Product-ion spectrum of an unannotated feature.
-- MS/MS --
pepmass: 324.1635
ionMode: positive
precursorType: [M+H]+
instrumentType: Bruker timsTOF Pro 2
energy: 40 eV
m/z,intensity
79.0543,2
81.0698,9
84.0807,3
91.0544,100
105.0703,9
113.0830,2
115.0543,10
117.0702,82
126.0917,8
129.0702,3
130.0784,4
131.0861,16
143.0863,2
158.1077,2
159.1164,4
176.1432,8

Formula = C17H25NO3S
Smiles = CCCS(=O)(=O)CC(=O)N1CCCCC1Cc1ccccc1
